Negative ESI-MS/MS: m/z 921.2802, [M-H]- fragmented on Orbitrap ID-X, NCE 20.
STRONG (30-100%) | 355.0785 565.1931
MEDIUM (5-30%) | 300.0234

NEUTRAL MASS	922.2875
FORMULA	C46H47ClN8O9S
SMILES	Cc1sc2c(c1C)C(c1ccc(Cl)cc1)=NC(CC(=O)Nc1ccc(OCCOCCOCCOCCNc3cccc4c3C(=O)N(C3CCC(=O)NC3=O)C4=O)cc1)c1nnc(C)n1-2
